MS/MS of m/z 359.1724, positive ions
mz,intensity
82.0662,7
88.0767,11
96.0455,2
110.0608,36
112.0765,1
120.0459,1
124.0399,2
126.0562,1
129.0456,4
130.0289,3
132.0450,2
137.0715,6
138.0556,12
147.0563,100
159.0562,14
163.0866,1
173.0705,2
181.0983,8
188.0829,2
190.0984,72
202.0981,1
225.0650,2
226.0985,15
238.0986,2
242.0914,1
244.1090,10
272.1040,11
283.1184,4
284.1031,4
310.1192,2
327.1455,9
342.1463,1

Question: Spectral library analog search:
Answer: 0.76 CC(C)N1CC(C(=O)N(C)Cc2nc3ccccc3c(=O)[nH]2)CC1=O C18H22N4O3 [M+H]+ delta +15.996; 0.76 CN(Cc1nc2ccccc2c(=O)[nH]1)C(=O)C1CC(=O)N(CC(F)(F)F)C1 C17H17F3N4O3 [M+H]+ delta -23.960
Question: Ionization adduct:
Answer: [M+H]+
Question: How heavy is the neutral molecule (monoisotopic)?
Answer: 358.1641
Question: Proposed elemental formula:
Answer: C18H22N4O4
Question: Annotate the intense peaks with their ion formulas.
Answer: 226.0985 C13H12N3O+; 190.0984 C10H12N3O+; 159.0562 C9H7N2O+; 147.0563 C8H7N2O+; 110.0608 C6H8NO+
Question: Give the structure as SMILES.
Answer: COCCN1CC(C(=O)N(C)Cc2nc3ccccc3c(=O)[nH]2)CC1=O
Question: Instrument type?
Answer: Bruker timsTOF Pro 2
Question: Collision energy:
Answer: 40 eV
Question: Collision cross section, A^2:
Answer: 180.1
